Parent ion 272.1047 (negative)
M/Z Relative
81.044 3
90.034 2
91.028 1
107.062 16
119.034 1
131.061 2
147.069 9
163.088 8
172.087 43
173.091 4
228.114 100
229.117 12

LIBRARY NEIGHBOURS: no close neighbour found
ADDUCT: [M-H]-
NEUTRAL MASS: 273.1113
FORMULA: C14H15N3O3
FRAGMENTS: 228.114 C13H14N3O-, 172.087 C10H10N3-, 147.069 C9H9NO-, 81.044 C4H5N2-
GROUPS: carboxylic acid, amide, benzene ring, pyrazole
SMILES: CCC(=O)Nc1cccc(-n2ncc(C(=O)O)c2C)c1
INSTRUMENT: Bruker timsTOF Pro 2
COLLISION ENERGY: stepped 20/40/60 eV
CCS: 184.8
